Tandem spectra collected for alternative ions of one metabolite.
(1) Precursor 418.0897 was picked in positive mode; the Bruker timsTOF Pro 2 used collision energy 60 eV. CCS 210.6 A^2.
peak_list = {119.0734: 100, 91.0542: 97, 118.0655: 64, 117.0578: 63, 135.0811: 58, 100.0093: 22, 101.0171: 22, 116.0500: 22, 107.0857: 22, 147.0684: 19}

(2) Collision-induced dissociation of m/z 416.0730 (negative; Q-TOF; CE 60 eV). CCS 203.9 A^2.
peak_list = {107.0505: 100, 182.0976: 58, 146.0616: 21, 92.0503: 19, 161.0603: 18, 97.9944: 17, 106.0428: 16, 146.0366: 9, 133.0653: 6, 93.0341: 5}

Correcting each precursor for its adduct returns 417.0824 from 418.0897 as [M+H]+; 417.0803 from 416.0730 as [M-H]-.
formula: C19H19N3O4S2
fragments: from the [M+H]+ precursor, 135.0811 C9H11O+; 119.0734 C8H9N+; 118.0655 C8H8N+; 117.0578 C8H7N+; 91.0542 C7H7+
name: 2-(3-methylphenoxy)-N-{4-[(1,3-thiazol-2-yl)sulfamoyl]phenyl}propanamide
smiles: c1c(C)cccc1OC(C)C(=O)Nc1ccc(S(=O)(=O)Nc2nccs2)cc1
